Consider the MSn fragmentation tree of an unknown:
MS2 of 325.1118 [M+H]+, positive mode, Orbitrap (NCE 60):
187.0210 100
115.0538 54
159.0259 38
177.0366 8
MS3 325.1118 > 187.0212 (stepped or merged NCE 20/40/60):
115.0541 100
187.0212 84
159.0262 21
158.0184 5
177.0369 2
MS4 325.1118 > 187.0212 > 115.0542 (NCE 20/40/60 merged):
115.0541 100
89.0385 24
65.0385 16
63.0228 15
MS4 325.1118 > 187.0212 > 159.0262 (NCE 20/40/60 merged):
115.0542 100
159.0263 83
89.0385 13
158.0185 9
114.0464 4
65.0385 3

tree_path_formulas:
C17H17N4OS+ -(C6H10N4)-> C11H7OS+ -(CO)-> C10H7S+
formula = C17H16N4OS
smiles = c1(-c2ccsc2)ccc(C(=O)N2CCC(n3ccnn3)C2)cc1
